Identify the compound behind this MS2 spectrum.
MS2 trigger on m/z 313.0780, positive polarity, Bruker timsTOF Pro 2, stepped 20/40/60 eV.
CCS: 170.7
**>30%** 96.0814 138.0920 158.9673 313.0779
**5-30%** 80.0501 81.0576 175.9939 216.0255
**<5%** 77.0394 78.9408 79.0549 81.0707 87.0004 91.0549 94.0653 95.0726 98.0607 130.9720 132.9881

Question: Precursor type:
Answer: [M+H]+
Question: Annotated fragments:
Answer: 216.0255 C9H11ClNOS+; 175.9939 C6H7ClNOS+; 158.9673 C6H4ClOS+; 138.0920 C8H12NO+; 96.0814 C6H10N+
Question: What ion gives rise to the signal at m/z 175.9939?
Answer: C6H7ClNOS+
Question: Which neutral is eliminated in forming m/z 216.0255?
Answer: C5H7NO
Question: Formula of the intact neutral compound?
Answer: C14H17ClN2O2S
Question: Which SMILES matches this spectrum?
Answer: Cc1csc(C(=O)NC(C)(C)c2c(C)noc2C)c1Cl
